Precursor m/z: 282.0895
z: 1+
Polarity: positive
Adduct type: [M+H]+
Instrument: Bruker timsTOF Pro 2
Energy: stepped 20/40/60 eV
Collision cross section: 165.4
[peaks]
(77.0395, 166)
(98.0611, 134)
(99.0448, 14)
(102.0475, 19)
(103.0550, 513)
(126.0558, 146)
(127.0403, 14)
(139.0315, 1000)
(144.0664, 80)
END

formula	C14H16ClNO3
groups	carboxylic acid; amide; benzene ring; aryl chloride
smiles	c1c(Cl)cccc1C(C)NC(=O)C1(C(=O)O)CCC1
